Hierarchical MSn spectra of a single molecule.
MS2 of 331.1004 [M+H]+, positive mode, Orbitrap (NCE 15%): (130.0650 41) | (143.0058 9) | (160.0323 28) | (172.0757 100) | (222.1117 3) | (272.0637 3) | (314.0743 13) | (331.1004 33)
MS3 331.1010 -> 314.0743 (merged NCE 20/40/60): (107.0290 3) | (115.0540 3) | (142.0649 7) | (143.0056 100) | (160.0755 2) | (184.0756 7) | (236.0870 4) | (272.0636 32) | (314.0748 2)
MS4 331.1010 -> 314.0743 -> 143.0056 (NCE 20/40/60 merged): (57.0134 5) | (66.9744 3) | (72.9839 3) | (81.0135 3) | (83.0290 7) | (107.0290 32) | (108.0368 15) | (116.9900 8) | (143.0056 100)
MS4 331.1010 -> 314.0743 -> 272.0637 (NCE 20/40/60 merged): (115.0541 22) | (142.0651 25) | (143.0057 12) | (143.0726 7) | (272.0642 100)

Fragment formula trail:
C18H17ClFN2O+ -(H3N)-> C18H14ClFNO+ -(C11H9NO)-> C7H5ClF+
C18H17ClFN2O+ -(H3N)-> C18H14ClFNO+ -(C2H2O)-> C16H12ClFN+
Formula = C18H16ClFN2O
Smiles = O=C(CCc1ccc2[nH]ccc2c1)NCc1ccc(F)c(Cl)c1
Name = N-[(3-CHLORO-4-FLUOROPHENYL)METHYL]-3-(1H-INDOL-5-YL)PROPANAMIDE
